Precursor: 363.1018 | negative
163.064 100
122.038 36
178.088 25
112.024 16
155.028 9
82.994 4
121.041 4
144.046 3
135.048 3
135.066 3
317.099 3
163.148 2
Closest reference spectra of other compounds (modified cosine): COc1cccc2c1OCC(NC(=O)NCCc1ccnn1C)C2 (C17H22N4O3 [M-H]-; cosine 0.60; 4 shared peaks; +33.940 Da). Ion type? [M+HCOO]-. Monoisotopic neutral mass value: 318.1038. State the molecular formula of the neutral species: C16H18N2O3S. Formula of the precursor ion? C17H19N2O5S-. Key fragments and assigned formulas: 178.088 C10H12NO2-; 163.064 C9H9NO2-; 155.028 C6H7N2OS-; 144.046 C9H6NO-; 122.038 C7H6O2-. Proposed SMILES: COc1cccc2c1OCC(NC(=O)NCc1cccs1)C2. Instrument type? Bruker timsTOF Pro 2. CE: 40 eV. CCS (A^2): 191.8.
